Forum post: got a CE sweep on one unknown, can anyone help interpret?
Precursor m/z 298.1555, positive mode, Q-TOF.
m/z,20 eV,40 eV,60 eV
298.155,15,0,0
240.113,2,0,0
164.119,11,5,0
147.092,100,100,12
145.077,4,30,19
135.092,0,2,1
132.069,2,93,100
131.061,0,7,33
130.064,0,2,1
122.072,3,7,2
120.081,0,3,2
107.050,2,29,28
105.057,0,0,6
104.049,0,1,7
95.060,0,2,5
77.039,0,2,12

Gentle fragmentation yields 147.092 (C9H11N2+) as the main ion, while stronger fragmentation makes 132.069 (C8H8N2+) the main ion.
What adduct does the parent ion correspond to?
[M+H]+
Which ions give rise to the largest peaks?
164.119 C9H14N3+; 147.092 C9H11N2+; 145.077 C9H9N2+; 132.069 C8H8N2+; 131.061 C8H7N2+; 107.050 C7H7O+; 77.039 C6H5+
Which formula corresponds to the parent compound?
C17H19N3O2
SMILES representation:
Cc1ccnc(C(NC(=O)Cc2ccc(O)cc2)C2CC2)n1
